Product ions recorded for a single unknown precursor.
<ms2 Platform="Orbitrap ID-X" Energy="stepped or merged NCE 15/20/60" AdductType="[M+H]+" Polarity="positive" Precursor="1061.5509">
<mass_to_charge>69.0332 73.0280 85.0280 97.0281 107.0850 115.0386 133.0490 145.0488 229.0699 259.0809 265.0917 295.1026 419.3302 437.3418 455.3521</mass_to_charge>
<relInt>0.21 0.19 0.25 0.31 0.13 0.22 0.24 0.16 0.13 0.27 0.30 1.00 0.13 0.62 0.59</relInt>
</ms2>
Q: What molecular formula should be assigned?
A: C52H84O22
Q: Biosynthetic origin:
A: Terpenoids > Triterpenoids > Oleanane triterpenoids
Q: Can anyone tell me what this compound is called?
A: Ardisiacrispin A
Q: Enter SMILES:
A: OC1C(OC2OC(CO)C(O)C(O)C2OC2OCC(O)C(O)C2O)COC(OC2CCC3(C)C(CCC4(C)C3CCC35OCC6(CCC(C)(C=O)CC63)C(O)CC45C)C2(C)C)C1OC1OC(CO)C(O)C(O)C1O
